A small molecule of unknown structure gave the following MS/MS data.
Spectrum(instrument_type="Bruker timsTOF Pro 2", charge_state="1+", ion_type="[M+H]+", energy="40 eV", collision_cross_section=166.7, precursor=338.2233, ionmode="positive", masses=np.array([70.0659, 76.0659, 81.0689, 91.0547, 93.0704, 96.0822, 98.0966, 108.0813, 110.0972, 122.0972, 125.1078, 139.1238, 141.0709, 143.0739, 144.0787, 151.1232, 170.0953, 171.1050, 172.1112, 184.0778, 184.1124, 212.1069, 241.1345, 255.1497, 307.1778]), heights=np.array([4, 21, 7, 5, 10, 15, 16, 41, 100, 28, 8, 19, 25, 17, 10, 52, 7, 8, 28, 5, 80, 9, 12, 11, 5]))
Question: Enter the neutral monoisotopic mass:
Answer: 337.2154
Question: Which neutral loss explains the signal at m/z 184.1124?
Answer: C8H14N2O
Question: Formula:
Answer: C21H27N3O
Question: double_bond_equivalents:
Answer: 10
Question: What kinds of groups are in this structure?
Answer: amide, secondary amine, tertiary amine, benzene ring, piperidine
Question: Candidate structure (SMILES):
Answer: CCN(C(=O)CN1CCC2(CCN2)CC1)c1cccc2ccccc12
